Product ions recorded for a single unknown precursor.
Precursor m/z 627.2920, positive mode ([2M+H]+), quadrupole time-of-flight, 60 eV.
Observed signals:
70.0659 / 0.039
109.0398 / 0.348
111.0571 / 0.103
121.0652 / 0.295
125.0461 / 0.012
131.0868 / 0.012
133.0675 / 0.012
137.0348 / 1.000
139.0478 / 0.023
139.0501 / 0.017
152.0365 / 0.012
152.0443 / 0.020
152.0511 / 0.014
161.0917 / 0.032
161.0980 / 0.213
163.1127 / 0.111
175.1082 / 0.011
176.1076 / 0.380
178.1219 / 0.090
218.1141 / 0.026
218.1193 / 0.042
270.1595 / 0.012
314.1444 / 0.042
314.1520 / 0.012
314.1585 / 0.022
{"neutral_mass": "313.1426", "precursor_ion": "C34H39N6O6+", "fragments": "176.1076 C11H14NO+; 161.0980 C11H13O+; 137.0348 C6H5N2O2+; 121.0652 C8H9O+; 109.0398 C5H5N2O+", "diagnostic_ions": "70.0659 = pyrrolinium (proline/pyrrolidine immonium)", "formula": "C17H19N3O3", "rdbe": "10", "groups": "amide, methoxy, benzene ring, pyrrolidine, pyrimidine", "name": "1-{2-[2-(4-methoxyphenyl)pyrrolidin-1-yl]-2-oxoethyl}-1,2-dihydropyrimidin-2-one", "smiles": "COc1ccc(C2CCCN2C(=O)Cn2cccnc2=O)cc1"}
